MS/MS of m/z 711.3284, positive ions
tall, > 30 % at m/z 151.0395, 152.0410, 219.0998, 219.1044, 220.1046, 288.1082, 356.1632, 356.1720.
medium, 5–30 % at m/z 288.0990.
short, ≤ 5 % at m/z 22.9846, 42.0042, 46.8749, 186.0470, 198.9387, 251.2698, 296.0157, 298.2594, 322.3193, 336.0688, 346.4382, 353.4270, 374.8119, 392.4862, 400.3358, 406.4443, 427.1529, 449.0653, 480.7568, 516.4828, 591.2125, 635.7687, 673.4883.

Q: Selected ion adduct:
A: [2M+H]+
Q: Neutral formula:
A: C18H23F2NO4
Q: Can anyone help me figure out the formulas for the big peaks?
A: 151.0395 C8H7O3+
Q: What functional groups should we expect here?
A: amide; methoxy; benzene ring
Q: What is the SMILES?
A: COc1ccc(C(=O)N2CCOCC(F)(F)C2)c(OC2CCCC2)c1
Q: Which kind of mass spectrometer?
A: Bruker timsTOF Pro 2
Q: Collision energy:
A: stepped 20/40/60 eV
Q: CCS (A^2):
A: 246.9
